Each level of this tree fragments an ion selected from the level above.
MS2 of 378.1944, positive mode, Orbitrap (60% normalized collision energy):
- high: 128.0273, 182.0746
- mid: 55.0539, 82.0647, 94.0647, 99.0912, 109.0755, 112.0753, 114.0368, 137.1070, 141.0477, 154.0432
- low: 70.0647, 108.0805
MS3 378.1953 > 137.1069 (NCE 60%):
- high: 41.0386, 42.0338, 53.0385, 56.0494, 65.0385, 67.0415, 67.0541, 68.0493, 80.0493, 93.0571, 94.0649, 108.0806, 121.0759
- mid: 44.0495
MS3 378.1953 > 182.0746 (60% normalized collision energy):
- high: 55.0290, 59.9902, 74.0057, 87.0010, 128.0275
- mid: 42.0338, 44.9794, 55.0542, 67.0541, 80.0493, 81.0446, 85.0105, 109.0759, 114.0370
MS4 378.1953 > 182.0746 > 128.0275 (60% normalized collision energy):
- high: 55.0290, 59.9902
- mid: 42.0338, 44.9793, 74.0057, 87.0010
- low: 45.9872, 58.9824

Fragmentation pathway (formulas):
C18H28N5O2S+ -(C10H15N3O2S)-> C8H13N2+
C18H28N5O2S+ -(C10H16N2O2)-> C8H12N3S+ -(C4H6)-> C4H6N3S+
ADDUCT	[M+H]+
FORMULA	C18H27N5O2S
SMILES	CC(=O)N1CCN(CC#CCOC2CCN(c3nc(C)ns3)CC2)CC1
NAME	1-[4-(4-{[1-(3-methyl-1,2,4-thiadiazol-5-yl)piperidin-4-yl]oxy}but-2-yn-1-yl)piperazin-1-yl]ethan-1-one
